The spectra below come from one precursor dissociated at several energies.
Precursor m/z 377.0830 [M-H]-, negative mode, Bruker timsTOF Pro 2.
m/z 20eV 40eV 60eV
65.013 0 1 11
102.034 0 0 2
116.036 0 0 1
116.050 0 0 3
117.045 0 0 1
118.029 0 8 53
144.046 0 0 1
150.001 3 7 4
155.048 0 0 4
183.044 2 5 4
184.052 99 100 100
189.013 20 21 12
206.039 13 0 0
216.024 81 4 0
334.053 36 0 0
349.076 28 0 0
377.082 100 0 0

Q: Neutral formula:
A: C18H14N6O2S
Q: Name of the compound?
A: N-[3-(4-methoxyphenyl)-1,2,4-thiadiazol-5-yl]-2-(1H-1,2,3-triazol-1-yl)benzamide
Q: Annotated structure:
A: COc1ccc(-c2nsc(NC(=O)c3ccccc3-n3ccnn3)n2)cc1
